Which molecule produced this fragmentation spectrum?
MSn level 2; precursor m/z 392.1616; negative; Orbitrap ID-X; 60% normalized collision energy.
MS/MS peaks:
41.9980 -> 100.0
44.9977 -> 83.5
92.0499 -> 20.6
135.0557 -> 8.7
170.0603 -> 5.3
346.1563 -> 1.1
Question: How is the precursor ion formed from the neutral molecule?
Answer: [M+HCOO]-
Question: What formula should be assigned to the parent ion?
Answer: C22H22N3O4-
Question: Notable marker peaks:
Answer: 41.9980 = cyanate
Question: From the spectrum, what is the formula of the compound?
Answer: C21H21N3O2
Question: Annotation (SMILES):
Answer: Cc1ccc(C(=O)NCCCNC(=O)c2cccc3ccccc23)cn1
Question: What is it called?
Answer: 6-methyl-N-{3-[(naphthalen-1-ylcarbonyl)amino]propyl}pyridine-3-carboxamide
